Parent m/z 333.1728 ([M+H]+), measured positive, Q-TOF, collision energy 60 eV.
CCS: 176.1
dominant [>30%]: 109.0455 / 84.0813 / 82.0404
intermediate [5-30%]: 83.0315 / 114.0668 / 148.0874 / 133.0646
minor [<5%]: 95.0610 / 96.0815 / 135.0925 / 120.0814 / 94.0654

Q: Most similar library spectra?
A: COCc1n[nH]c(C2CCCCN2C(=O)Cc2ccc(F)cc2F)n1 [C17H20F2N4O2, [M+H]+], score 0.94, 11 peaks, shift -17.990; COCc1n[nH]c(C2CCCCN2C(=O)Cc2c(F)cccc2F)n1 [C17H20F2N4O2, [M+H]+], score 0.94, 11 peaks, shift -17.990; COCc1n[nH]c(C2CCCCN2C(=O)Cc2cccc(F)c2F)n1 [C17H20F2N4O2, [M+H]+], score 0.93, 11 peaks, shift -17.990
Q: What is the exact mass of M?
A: 332.1649
Q: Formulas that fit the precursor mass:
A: C10H21FN10S (0.0 ppm), C17H21FN4O2 (+2.0 ppm), C10H26FN4O5P (+9.1 ppm); 40 CHNOPSFCl formulas within 10 ppm
Q: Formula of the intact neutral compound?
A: C17H21FN4O2
Q: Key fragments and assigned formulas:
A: 148.0874 C8H10N3+; 114.0668 C4H8N3O+; 109.0455 C7H6F+; 84.0813 C5H10N+; 82.0404 C3H4N3+
Q: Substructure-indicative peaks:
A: 109.0455 = fluorobenzyl; 84.0813 = tetrahydropyridinium (piperidine type)
Q: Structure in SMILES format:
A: COCc1n[nH]c(C2CCCCN2C(=O)Cc2ccccc2F)n1
